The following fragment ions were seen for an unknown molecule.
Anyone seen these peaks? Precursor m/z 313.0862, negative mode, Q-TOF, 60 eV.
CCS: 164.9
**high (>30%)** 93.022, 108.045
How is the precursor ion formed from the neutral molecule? [M-H]-
Give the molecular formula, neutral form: C13H18N2O5S
Give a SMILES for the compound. COc1cncc(S(=O)(=O)N2CCCC(C)C2C(=O)O)c1
